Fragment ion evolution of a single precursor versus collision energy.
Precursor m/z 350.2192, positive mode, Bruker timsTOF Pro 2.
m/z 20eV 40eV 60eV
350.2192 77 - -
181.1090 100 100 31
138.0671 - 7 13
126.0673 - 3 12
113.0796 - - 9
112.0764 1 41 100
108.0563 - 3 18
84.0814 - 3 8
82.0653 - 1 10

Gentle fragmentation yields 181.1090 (C8H13N4O+) as the main ion, while stronger fragmentation makes 112.0764 (C6H10NO+) the main ion.
Adduct: [M+H]+
Fragments: 181.1090 C8H13N4O+; 138.0671 C6H8N3O+; 126.0673 C5H8N3O+; 112.0764 C6H10NO+; 108.0563 C5H6N3+; 82.0653 C5H8N+
Formula: C17H27N5O3
Smiles: O=C(CN1CCOC(Cn2cncn2)C1)N1CCOC2CCCCC21
